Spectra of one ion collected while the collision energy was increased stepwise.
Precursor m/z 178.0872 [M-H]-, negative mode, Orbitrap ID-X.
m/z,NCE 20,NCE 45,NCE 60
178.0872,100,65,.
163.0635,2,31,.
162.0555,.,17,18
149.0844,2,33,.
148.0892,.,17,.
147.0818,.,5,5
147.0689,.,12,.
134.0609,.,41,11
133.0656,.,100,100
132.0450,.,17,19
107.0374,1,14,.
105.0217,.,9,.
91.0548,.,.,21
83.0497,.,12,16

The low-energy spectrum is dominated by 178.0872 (C10H12NO2-), the high-energy spectrum by 133.0656 (C9H9O-).
FORMULA: C10H13NO2
CLASS: Monoterpenoids
SMILES: Cc1cc(O)c(C(C)C)cc1N=O
